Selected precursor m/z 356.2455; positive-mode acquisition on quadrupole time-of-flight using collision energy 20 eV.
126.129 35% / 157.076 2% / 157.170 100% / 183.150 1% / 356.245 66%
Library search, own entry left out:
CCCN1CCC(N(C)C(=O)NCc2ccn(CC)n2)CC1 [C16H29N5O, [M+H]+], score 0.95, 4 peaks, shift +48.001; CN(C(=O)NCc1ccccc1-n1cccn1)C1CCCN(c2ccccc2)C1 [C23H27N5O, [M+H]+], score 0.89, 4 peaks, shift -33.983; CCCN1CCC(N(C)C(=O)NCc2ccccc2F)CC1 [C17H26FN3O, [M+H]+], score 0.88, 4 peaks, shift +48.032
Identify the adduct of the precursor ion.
[M+H]+
Formula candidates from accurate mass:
C20H29N5O (+2.9 ppm), C14H31F2N5O3 (-3.6 ppm), C12H33N7O3S (+4.7 ppm); 18 CHNOPSFCl formulas within 10 ppm
State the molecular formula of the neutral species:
C20H29N5O
What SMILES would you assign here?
n1cccn1-c1ccc(CNC(=O)N(C)C2CCN(CCC)CC2)cc1
Which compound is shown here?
3-methyl-3-(1-propylpiperidin-4-yl)-1-{[4-(1H-pyrazol-1-yl)phenyl]methyl}urea
